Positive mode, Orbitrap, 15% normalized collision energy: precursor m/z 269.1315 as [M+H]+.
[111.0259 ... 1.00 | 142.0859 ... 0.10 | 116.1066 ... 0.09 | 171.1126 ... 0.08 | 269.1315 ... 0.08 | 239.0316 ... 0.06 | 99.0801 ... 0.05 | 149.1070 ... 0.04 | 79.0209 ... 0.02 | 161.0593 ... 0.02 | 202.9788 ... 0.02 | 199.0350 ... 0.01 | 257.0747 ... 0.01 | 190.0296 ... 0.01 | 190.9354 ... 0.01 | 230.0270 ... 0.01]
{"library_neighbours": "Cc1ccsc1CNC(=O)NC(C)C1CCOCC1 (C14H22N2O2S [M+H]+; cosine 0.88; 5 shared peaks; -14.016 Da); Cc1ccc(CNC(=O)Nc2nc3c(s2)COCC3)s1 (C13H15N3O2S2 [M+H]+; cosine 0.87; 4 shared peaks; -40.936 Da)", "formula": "C13H20N2O2S", "fragments": "142.0859 C7H12NO2+; 116.1066 C6H14NO+; 111.0259 C6H7S+", "smiles": "Cc1ccsc1CNC(=O)NCC1CCOCC1"}
